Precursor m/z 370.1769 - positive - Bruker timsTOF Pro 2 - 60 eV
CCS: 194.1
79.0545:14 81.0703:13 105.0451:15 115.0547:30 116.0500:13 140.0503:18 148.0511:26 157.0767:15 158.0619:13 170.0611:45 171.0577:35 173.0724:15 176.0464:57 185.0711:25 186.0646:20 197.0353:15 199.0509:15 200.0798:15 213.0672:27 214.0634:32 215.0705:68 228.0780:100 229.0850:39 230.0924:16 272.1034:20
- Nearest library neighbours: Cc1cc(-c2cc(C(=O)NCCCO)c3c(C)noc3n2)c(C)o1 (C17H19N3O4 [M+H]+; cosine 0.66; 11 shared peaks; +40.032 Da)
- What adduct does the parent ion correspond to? [M+H]+
- What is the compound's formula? C20H23N3O4
- Exercise: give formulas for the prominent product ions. 228.0780 C12H10N3O2+; 213.0672 C12H9N2O2+; 176.0464 C8H6N3O2+
- Can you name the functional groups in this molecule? amide; alcohol; pyridine; furan
- Putative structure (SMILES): Cc1cc(-c2cc(C(=O)NC3CCCCC3O)c3c(C)noc3n2)c(C)o1
